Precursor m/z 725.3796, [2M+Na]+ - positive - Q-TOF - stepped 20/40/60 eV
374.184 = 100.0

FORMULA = C21H25N3O2
